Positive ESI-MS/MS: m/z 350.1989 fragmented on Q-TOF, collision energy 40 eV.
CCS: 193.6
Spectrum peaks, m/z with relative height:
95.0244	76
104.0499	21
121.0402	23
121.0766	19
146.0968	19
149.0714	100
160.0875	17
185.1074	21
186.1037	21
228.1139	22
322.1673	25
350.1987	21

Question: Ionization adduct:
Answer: [M+H]+
Question: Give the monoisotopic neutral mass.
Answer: 349.1903
Question: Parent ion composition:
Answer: C20H24N5O+
Question: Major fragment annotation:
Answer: 322.1673 C18H20N5O+, 149.0714 C8H9N2O+, 95.0244 C4H3N2O+
Question: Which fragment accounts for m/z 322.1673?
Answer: C18H20N5O+
Question: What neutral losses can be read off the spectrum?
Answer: C2H4 (ethylene) to 322.1673
Question: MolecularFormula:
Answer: C20H23N5O
Question: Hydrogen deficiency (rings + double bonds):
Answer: 12
Question: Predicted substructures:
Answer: amide; benzene ring; pyrazole
Question: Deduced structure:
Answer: CC(C)c1c(NC(=O)c2ccnn2C2CCC2)cnn1-c1ccccc1
Question: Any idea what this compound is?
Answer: 1-cyclobutyl-N-[1-phenyl-5-(propan-2-yl)-1H-pyrazol-4-yl]-1H-pyrazole-5-carboxamide
